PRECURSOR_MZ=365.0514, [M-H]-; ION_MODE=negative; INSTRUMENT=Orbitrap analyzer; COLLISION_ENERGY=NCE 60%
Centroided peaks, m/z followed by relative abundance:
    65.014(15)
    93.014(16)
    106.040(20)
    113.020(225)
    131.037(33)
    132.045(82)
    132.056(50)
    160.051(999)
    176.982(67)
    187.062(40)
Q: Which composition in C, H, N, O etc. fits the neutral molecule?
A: C15H12F2N4O3S
Q: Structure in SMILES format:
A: O=c1c2c(nc3cc[nH]n13)CCN(S(=O)(=O)c1cc(F)cc(F)c1)C2
